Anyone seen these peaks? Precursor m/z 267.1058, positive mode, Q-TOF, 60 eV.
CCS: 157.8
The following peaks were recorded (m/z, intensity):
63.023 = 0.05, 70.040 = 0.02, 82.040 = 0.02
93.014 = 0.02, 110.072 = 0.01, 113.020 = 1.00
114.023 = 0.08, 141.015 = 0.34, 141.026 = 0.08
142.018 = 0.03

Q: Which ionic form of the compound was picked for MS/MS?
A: [M+H]+
Q: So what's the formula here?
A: C12H12F2N4O
Q: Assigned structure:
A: c1cc(F)c(C(=O)NCc2nncn2CC)cc1F
